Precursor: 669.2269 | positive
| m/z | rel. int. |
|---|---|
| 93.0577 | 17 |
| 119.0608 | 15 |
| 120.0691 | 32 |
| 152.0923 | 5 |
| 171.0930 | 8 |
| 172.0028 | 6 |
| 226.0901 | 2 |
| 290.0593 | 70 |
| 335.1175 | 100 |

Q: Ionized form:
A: [2M+H]+
Q: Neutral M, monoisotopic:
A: 334.1100
Q: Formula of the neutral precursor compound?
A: C15H18N4O3S
Q: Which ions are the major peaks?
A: 335.1175 C15H19N4O3S+; 290.0593 C13H12N3O3S+; 120.0691 C7H8N2+; 119.0608 C7H7N2+; 93.0577 C6H7N+
Q: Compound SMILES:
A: CN(C)C(=O)c1cc(S(=O)(=O)N2CCc3ccncc32)cn1C
Q: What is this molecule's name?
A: N,N,1-trimethyl-4-{1H,2H,3H-pyrrolo[2,3-c]pyridine-1-sulfonyl}-1H-pyrrole-2-carboxamide
Q: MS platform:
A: Bruker timsTOF Pro 2
Q: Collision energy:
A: 60 eV
Q: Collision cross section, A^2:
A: 240.4
